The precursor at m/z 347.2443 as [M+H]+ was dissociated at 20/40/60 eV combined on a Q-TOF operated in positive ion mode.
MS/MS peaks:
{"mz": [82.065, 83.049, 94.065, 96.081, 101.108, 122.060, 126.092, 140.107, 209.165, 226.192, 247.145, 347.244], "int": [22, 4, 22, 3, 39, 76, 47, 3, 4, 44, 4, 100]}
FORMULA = C19H30N4O2
SMILES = Cc1ccc(O)c(CN2CCC(CC(=O)N3CCN(C)CC3)CC2)n1
